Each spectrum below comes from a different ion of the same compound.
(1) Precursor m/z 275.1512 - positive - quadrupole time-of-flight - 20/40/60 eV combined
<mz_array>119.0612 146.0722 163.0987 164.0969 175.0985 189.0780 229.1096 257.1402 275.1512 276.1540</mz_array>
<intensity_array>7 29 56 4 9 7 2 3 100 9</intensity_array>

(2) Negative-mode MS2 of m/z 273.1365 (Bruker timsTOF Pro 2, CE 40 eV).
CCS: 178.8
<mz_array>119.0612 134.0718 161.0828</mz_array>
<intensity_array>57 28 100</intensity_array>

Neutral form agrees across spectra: 274.1439 from 275.1512 as [M+H]+; 274.1438 from 273.1365 as [M-H]-.
Deduce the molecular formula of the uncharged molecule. C14H18N4O2. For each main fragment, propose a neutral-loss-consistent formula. from the [M-H]- precursor, 161.0828 C8H9N4-; 134.0718 C7H8N3-. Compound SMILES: Cc1[nH]c2ncnc(NC(=O)C3CCCOC3)c2c1C.
